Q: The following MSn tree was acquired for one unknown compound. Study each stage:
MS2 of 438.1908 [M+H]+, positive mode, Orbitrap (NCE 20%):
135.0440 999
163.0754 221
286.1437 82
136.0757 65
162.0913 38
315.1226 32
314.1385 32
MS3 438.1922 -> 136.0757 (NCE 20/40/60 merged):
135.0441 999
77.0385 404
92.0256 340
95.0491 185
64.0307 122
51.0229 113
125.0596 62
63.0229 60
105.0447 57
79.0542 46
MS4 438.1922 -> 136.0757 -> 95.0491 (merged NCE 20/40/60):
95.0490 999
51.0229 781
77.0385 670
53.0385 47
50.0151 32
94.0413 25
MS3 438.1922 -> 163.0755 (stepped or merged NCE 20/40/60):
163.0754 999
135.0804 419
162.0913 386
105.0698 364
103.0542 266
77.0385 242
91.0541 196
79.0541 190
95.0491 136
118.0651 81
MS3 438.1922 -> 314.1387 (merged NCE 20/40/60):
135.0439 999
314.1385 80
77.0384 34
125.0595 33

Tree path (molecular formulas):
C25H28NO6+ -(C17H18O5)-> C8H10NO+ -(C2H3N)-> C6H7O+
C25H28NO6+ -(C15H17NO4)-> C10H11O2+
C25H28NO6+ -(C7H8O2)-> C18H20NO4+
1. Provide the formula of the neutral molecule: C25H27NO6
2. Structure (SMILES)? COc1ccc(OCC(O)CN(C(=O)c2ccc(OC)cc2)c2ccc(OC)cc2)cc1
